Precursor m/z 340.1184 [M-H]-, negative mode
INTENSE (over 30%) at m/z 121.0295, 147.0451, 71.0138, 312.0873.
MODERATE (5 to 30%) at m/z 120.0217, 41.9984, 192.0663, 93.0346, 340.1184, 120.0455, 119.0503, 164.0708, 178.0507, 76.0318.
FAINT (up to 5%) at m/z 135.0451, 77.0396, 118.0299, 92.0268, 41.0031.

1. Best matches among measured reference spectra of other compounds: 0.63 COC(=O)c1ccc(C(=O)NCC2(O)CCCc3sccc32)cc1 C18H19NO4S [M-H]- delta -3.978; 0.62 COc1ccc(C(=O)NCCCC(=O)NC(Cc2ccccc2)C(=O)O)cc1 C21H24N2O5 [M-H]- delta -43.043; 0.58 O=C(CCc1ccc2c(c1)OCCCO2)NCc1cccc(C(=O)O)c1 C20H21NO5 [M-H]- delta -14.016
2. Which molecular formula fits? C19H19NO5
3. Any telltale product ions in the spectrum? 41.9984 = cyanate
4. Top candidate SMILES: c1ccc2c(c1)C(O)(CNC(=O)c1ccc(C(=O)OC)cc1)CCO2
5. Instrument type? Orbitrap ID-X, MSn scans merged into one pseudo-MS2
6. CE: NCE 20/30/40/60 merged
